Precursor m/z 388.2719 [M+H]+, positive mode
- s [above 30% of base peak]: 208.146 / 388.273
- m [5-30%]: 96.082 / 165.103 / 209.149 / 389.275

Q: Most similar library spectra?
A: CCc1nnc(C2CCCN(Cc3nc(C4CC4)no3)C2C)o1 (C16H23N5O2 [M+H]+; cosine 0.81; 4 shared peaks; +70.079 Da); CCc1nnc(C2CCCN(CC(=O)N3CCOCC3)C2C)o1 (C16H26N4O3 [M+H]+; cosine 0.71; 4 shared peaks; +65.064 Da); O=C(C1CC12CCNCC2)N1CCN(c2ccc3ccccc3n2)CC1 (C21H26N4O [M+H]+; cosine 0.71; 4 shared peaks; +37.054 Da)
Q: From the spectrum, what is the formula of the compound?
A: C21H33N5O2
Q: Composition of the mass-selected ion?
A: C21H34N5O2+
Q: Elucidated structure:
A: n1c(C2CCN(CC3CCCOC3c3ccnn3CC)CC2)noc1C(C)C
Q: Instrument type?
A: Bruker timsTOF Pro 2
Q: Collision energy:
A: stepped 20/40/60 eV
Q: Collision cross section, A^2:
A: 197.6
